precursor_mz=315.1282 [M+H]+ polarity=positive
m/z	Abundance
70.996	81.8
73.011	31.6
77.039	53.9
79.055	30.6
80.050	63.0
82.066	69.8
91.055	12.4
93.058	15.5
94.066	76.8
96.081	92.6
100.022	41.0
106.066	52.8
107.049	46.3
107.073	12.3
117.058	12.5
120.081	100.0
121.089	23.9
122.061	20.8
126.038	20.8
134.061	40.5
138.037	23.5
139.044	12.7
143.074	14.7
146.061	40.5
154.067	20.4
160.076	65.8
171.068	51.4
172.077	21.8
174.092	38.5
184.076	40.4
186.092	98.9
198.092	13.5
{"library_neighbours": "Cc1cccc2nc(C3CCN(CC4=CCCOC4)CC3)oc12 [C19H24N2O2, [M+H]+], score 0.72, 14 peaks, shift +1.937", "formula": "C16H18N4OS", "fragments": "186.092 C12H12NO+; 120.081 C8H10N+; 96.081 C6H10N+; 94.066 C6H8N+; 82.066 C5H8N+", "smiles": "Cc1cccc2nc(C3CCN(Cc4cnns4)CC3)oc12", "instrument": "Bruker timsTOF Pro 2", "collision_energy": "60 eV", "ccs": "175.1"}
